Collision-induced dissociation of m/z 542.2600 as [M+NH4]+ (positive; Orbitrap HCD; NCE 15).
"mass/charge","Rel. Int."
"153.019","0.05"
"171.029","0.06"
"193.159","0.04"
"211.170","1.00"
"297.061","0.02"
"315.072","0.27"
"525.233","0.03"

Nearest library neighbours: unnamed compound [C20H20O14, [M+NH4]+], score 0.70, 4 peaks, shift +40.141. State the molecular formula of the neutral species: C26H36O11. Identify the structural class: Lipids and lipid-like molecules > Fatty Acyls > Fatty acyl glycosides. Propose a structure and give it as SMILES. CC1=CC(=O)CC(C)(C)C1CCC(C)OC1OC(COC(=O)c2cc(O)c(O)c(O)c2)C(O)C(O)C1O.
